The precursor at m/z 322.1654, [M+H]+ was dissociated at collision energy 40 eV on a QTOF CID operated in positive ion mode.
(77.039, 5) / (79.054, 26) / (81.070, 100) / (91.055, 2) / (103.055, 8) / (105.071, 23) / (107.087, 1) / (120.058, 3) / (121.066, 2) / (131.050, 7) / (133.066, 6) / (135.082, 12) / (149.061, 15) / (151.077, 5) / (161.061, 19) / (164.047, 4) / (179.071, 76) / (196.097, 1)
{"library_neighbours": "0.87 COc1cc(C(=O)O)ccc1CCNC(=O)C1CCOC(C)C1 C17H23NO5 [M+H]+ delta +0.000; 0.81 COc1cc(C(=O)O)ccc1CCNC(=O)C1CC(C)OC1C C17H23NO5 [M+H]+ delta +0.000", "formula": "C17H23NO5", "fragments": "179.071 C10H11O3+; 81.070 C6H9+; 79.054 C6H7+", "diagnostic_ions": "77.039 = phenyl", "rdbe": "7", "groups": "carboxylic acid; amide; alcohol; methoxy; benzene ring", "name": "4-{2-[(4-hydroxycyclohexyl)formamido]ethyl}-3-methoxybenzoic acid", "smiles": "COc1cc(C(=O)O)ccc1CCNC(=O)C1CCC(O)CC1"}
